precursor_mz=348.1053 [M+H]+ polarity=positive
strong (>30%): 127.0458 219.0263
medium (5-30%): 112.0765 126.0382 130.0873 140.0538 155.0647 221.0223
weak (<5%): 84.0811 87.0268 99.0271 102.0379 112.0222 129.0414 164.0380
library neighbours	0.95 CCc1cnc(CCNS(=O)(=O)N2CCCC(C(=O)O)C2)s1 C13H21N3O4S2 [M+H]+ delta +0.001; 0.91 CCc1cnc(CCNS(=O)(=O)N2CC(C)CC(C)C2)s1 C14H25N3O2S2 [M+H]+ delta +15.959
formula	C13H21N3O4S2
smiles	CCc1cnc(CCNS(=O)(=O)N2CCC(C(=O)O)CC2)s1
instrument	Bruker timsTOF Pro 2
collision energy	40 eV
ccs	179.5
